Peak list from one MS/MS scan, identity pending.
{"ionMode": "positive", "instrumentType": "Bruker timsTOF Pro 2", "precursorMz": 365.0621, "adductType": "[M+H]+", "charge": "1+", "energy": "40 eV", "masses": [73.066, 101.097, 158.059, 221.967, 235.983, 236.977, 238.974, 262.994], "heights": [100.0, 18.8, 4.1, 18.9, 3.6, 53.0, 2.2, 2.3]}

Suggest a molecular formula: C15H17BrN4O2
Annotated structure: CCOC(c1nc(-c2cn3ccc(Br)cc3n2)no1)C(C)C
Compound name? 3-{7-bromoimidazo[1,2-a]pyridin-2-yl}-5-(1-ethoxy-2-methylpropyl)-1,2,4-oxadiazole
